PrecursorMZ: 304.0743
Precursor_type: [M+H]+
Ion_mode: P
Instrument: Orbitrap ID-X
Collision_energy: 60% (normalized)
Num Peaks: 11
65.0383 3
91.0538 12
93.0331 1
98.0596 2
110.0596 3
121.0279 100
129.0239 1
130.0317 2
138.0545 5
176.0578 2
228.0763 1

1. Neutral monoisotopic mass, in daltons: 303.0678
2. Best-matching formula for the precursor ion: C14H14N3O3S+
3. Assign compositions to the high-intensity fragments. 138.0545 C7H8NO2+, 121.0279 C7H5O2+, 110.0596 C6H8NO+
4. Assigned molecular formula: C14H13N3O3S
5. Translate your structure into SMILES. Cc1nc(SCC2=NNC(=O)c3ccccc3O2)oc1C
